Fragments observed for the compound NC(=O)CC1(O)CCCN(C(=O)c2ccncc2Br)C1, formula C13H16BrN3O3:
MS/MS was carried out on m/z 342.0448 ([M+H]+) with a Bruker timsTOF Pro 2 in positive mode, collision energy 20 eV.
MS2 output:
342.0451 = 0.395 [C13H17BrN3O3+] / 324.0345 = 0.945 [C13H15BrN3O2+] / 307.0080 = 1.000 [C13H12BrN2O2+] / 279.0132 = 0.730 [C12H12BrN2O+] / 212.9661 = 0.031 [C7H6BrN2O+] / 183.9395 = 0.226 [C6H3BrNO+] / 124.0763 = 0.040 [C7H10NO+]
Collision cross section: 166.4
